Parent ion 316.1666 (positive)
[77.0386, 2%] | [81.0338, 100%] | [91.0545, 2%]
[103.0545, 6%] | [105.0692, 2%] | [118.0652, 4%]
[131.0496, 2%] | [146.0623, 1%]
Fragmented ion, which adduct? [M+H]+. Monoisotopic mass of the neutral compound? 315.1583. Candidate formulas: C16H26ClNO3 (-2.5 ppm), C17H21N3O3 (+3.3 ppm), C15H18FN7 (-4.6 ppm), C12H22ClN7O (+6.0 ppm); 33 CHNOPSFCl formulas within 10 ppm. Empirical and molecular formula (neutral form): C17H21N3O3. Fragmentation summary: 118.0652 C8H8N+; 103.0545 C8H7+; 81.0338 C5H5O+. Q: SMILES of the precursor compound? CNC(=O)c1cccc(CCNC(=O)N(C)Cc2ccco2)c1. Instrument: Bruker timsTOF Pro 2. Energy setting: 60 eV. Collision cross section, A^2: 167.9.
